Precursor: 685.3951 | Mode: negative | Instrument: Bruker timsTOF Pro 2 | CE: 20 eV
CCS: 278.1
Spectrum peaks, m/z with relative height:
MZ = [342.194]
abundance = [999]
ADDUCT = [2M-H]-
FORMULA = C18H25N5O2
FRAGMENTS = 342.194 C18H24N5O2-
